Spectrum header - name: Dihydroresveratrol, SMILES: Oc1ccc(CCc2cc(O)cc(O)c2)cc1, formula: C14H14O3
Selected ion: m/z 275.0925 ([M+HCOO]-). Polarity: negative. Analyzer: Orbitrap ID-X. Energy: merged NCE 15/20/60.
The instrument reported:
44.9977 92
81.0339 26
123.0445 29
229.0870 100
